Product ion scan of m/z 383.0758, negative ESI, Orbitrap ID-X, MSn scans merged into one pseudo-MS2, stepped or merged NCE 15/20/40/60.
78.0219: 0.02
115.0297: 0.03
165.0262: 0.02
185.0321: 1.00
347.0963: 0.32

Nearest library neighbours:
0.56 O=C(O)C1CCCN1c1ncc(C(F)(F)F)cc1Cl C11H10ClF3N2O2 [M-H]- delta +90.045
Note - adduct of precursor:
[M+Cl]-
Neutral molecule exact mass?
348.1059
Formula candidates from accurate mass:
C24H13FN2 (+0.4 ppm), C11H20F3N2O5P (+0.6 ppm), C14H11F3N8 (+1.5 ppm), C21H14F2N2O (-2.9 ppm), C15H19ClF2N2O3 (+3.4 ppm); 45 CHNOPSFCl formulas within 5 ppm
What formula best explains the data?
C14H11F3N8
What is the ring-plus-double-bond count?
12
Any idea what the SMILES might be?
FC(F)(F)c1nc2ccccc2n1CCNc1ccc2nnnn2n1
